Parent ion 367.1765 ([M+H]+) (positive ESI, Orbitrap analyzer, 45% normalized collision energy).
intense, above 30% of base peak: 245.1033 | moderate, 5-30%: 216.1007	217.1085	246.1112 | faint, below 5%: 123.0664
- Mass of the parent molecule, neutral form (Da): 366.1692
- Looking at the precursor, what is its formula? C20H23N4O3+
- Which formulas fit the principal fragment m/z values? 245.1033 C12H13N4O2+, 217.1085 C11H13N4O+, 123.0664 C5H7N4+
- Peak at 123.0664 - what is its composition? C5H7N4+
- Proposed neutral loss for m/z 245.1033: C8H10O
- Predicted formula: C20H22N4O3
- How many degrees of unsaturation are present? 12
- Any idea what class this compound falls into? Benzenoids > Phenol ethers > Anisoles
- What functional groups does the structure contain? methoxy, benzene ring, pyrimidine
- Elucidated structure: COc1ccc(COc2ccc(Cc3cnc(N)nc3N)cc2OC)cc1
